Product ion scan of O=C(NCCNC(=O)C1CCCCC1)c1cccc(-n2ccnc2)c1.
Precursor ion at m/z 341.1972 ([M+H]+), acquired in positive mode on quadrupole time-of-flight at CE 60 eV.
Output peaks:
83.086,23 = C6H11+
89.039,8 = C7H5+
91.055,4 = C7H7+
104.050,2 = C7H6N+
116.050,67 = C8H6N+
118.065,7 = C8H8N+
143.061,78 = C9H7N2+
144.068,100 = C9H8N2+
154.123,3 = C9H16NO+
158.085,5 = C10H10N2+
170.072,6 = C10H8N3+
171.056,74 = C10H7N2O+
187.087,4 = C11H11N2O+
188.083,22 = C10H10N3O+
200.082,3 = C11H10N3O+
214.098,36 = C12H12N3O+
CCS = 187.2
